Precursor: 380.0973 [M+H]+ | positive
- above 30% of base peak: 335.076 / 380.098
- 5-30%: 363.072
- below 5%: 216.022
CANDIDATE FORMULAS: C18H16ClF2N3O2 (+0.3 ppm), C18H21NO4S2 (-3.1 ppm), C16H18ClN5O2S (+8.0 ppm); 139 CHNOPSFCl formulas within 10 ppm
FORMULA: C18H16ClF2N3O2
SMILES: c1c(C(=O)NC2(C(N)=O)CC(C(F)F)C2)cncc1-c1ccc(Cl)cc1
INSTRUMENT: Bruker timsTOF Pro 2
COLLISION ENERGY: 20 eV
CCS: 196.1
